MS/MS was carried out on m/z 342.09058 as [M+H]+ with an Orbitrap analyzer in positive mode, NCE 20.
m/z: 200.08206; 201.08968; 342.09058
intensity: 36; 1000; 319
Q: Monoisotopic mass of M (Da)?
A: 341.0834
Q: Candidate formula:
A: C17H15N3O3S
Q: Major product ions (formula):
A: 201.08968 C11H11N3O+; 200.08206 C11H10N3O+
Q: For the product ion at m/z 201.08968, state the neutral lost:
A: C6H5O2S
Q: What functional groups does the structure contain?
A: aniline nitrogen, sulfonamide, benzene ring
Q: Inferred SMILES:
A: c1cccc(S(=O)(=O)Nc2ccccc2-c2ccc(=O)n(C)n2)c1
